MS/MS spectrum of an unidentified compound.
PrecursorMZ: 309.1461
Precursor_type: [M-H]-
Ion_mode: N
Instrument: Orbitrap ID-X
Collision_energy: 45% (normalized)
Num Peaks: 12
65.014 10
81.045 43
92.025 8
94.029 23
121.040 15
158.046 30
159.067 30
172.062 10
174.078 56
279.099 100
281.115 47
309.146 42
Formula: C16H18N6O
Smiles: CCOc1ccc(CNc2cc(-n3ccnc3C)ncn2)cn1
